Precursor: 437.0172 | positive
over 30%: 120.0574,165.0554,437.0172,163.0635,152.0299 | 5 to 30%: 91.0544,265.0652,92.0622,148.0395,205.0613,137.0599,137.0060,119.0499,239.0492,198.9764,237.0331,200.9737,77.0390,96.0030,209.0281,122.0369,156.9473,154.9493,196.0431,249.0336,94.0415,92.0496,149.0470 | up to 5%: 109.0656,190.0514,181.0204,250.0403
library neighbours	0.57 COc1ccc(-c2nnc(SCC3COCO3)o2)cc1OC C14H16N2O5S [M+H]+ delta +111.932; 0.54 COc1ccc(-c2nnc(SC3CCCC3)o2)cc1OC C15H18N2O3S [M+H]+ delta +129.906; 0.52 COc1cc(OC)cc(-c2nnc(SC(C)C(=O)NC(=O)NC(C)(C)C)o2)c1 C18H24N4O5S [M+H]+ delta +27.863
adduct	[M+H]+
formula	C18H17BrN2O4S
groups	methoxy; thioether; benzene ring; aryl bromide
smiles	n1nc(-c2ccc(OC)c(OC)c2)oc1SCCOc1cccc(Br)c1
instrument	Bruker timsTOF Pro 2
collision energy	20/40/60 eV combined
ccs	201.0
